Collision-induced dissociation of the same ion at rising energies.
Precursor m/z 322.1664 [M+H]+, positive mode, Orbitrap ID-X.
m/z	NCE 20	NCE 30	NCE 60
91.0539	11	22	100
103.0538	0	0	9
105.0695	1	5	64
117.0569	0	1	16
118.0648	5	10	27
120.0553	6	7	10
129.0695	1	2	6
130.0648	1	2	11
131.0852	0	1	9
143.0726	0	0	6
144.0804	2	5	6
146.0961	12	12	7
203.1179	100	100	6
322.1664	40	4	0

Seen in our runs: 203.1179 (C12H15N2O+) tops the low-energy scan, 91.0539 (C7H7+) tops the high-energy scan.
Question: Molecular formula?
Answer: C18H19N5O
Question: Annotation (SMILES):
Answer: CCC(Cc1ccccc1)=NNC(=O)Cn1nc2ccccc2n1
